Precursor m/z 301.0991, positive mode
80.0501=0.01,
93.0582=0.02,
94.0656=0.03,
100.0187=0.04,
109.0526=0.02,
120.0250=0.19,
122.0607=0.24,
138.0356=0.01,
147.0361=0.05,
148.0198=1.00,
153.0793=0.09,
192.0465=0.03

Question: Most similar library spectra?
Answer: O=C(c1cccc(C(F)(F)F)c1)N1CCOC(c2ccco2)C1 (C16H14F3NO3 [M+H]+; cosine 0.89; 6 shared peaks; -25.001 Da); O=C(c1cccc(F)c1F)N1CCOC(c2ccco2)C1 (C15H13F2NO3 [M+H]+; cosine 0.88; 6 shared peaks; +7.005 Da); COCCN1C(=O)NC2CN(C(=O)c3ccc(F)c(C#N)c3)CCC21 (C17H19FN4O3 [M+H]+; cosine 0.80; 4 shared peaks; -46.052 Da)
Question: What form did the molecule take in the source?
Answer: [M+H]+
Question: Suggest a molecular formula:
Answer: C16H13FN2O3
Question: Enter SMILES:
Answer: N#Cc1c(F)cccc1C(=O)N1CCOC(c2ccco2)C1
Question: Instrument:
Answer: Bruker timsTOF Pro 2
Question: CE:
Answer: 40 eV
Question: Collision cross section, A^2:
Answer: 163.2
